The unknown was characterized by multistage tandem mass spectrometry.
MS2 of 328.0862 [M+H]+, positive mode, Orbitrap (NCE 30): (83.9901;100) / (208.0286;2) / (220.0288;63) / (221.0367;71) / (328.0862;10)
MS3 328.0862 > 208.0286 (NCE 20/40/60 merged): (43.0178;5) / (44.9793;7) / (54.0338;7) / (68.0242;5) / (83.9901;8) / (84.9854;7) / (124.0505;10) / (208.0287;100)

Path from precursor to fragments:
C15H14N5O2S+ -(C8H8O)-> C7H6N5OS+
Which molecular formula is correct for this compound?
C15H13N5O2S
Proposed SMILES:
Cc1ccc(OCc2nnc3sc(-c4cc(C)on4)nn23)cc1
